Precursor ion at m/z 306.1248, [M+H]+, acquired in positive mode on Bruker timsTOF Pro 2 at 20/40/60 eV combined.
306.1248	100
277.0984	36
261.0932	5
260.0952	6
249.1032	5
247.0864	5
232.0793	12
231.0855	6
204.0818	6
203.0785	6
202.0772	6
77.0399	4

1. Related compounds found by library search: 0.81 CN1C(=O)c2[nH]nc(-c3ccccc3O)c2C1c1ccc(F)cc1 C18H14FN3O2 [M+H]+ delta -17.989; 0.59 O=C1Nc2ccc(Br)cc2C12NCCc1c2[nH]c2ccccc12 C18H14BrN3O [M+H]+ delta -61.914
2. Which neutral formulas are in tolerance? C11H15N9S (+1.3 ppm), C16H20NO3P (-1.8 ppm), C18H15N3O2 (+3.6 ppm), C14H21ClFNO3 (-6.1 ppm), C8H21FN3O6P (+7.6 ppm); 40 CHNOPSFCl formulas within 10 ppm
3. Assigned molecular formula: C18H15N3O2
4. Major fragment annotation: 277.0984 C17H13N2O2+; 260.0952 C17H12N2O+; 249.1032 C16H13N2O+; 247.0864 C16H11N2O+; 77.0399 C6H5+
5. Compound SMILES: CN1C(=O)c2[nH]nc(-c3ccccc3O)c2C1c1ccccc1
6. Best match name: 3-(2-hydroxyphenyl)-5-methyl-4-phenyl-1H,4H,5H,6H-pyrrolo[3,4-c]pyrazol-6-one
